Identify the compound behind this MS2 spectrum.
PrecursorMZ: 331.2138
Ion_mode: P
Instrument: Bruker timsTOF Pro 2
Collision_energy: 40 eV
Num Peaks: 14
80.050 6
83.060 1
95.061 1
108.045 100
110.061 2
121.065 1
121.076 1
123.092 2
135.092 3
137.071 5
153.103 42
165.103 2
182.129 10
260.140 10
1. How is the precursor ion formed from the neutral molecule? [M+H]+
2. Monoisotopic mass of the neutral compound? 330.2056
3. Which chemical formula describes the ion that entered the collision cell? C18H27N4O2+
4. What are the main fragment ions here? 182.129 C9H16N3O+; 153.103 C8H13N2O+; 137.071 C7H9N2O+; 108.045 C6H6NO+; 80.050 C5H6N+
5. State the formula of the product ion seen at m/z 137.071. C7H9N2O+
6. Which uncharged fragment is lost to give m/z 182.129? C9H11NO
7. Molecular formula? C18H26N4O2
8. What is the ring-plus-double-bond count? 8
9. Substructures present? secondary amine, pyridine, pyrazole
10. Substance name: {[(2R,3S)-2-(1-methyl-1H-pyrazol-5-yl)oxolan-3-yl]methyl}({[6-(propan-2-yloxy)pyridin-3-yl]methyl})amine
11. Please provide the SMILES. CC(C)Oc1ccc(CNCC2CCOC2c2ccnn2C)cn1
